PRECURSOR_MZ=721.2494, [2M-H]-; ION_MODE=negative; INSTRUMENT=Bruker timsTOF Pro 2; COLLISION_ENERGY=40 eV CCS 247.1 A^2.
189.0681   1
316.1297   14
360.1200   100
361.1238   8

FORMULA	C17H19N3O6
FRAGMENTS	360.1200 C17H18N3O6-, 316.1297 C16H18N3O4-
NAME	2-[4-(3-ethyl-2,4-dioxo-1,2,3,4-tetrahydroquinazoline-7-carbonyl)morpholin-2-yl]acetic acid
SMILES	CCn1c(=O)[nH]c2cc(C(=O)N3CCOC(CC(=O)O)C3)ccc2c1=O
